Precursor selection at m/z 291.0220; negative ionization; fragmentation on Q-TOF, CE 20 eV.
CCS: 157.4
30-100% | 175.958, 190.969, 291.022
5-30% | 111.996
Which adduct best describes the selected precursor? [M-H]-. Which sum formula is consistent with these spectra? C10H13ClN2O4S. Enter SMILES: CCCC(NS(=O)(=O)c1cncc(Cl)c1)C(=O)O.
